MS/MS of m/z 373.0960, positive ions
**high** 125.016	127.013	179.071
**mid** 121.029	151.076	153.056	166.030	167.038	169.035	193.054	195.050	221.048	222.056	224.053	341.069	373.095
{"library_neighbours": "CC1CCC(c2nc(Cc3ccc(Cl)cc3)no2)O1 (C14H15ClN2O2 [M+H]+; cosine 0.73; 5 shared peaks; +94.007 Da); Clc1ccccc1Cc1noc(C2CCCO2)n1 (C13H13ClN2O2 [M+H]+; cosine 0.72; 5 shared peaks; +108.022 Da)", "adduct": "[M+H]+", "candidate_formulas": "C20H12F4N2O (+0.4 ppm), C13H20F3N2O3PS (+0.8 ppm), C10H19F3O11 (+2.1 ppm), C19H17ClN2O4 (+2.8 ppm), C14H17ClF4N2O3 (+6.3 ppm); 149 CHNOPSFCl formulas within 10 ppm", "formula": "C19H17ClN2O4", "precursor_ion": "C19H18ClN2O4+", "smiles": "COC(=O)c1ccc(OC(C)c2nc(Cc3ccc(Cl)cc3)no2)cc1", "name": "methyl 4-(1-{3-[(4-chlorophenyl)methyl]-1,2,4-oxadiazol-5-yl}ethoxy)benzoate", "instrument": "Bruker timsTOF Pro 2", "collision_energy": "20 eV", "ccs": "180.6"}
